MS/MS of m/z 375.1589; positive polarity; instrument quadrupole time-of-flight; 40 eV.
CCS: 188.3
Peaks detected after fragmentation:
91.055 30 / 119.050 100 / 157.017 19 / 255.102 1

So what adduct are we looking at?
[M+H]+
Best-fit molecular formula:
C19H23ClN4O2
Annotate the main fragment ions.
157.017 C6H6ClN2O+, 119.050 C8H7O+, 91.055 C7H7+
How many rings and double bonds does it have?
10
Functional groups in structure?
amide; benzene ring; pyrazole; aryl chloride
Known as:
1-(4-chloro-1,5-dimethyl-1H-pyrazole-3-carbonyl)-4-(3-methylbenzoyl)-1,4-diazepane
Can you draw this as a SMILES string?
Cc1cccc(C(=O)N2CCCN(C(=O)c3nn(C)c(C)c3Cl)CC2)c1
